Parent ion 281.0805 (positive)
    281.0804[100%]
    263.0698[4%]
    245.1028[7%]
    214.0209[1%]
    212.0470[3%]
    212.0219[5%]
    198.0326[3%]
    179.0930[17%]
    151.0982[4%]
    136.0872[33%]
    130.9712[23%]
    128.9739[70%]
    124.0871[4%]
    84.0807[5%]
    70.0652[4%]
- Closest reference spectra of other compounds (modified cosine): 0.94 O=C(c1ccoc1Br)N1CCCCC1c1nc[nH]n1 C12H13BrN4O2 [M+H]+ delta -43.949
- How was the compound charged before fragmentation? [M+H]+
- Determine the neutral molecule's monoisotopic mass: 280.0727
- Empirical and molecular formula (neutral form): C12H13ClN4O2
- Any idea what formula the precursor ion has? C12H14ClN4O2+
- Assigned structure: c1nc(C2CCCCN2C(=O)c2ccoc2Cl)n[nH]1
- Which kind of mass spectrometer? Bruker timsTOF Pro 2
- Energy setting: 20 eV
- Collision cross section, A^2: 157.3
